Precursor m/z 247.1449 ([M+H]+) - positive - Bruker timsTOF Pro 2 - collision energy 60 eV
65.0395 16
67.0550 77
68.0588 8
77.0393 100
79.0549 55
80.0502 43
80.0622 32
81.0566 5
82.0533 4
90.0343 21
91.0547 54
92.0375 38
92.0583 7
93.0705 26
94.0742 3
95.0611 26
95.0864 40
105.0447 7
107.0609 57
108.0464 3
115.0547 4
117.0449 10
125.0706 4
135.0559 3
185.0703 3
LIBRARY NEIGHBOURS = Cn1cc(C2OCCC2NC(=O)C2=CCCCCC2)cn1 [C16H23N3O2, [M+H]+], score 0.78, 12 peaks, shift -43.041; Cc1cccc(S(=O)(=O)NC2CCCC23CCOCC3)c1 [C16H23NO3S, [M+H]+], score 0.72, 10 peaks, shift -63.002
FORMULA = C14H18N2O2
FRAGMENTS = 107.0609 C6H7N2+; 91.0547 C7H7+; 79.0549 C6H7+; 77.0393 C6H5+; 67.0550 C5H7+
RDBE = 7
SMILES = C=CCC1(C(=O)Nc2ccc(C)nc2O)CCC1
NAME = N-(2-hydroxy-6-methylpyridin-3-yl)-1-(prop-2-en-1-yl)cyclobutane-1-carboxamide
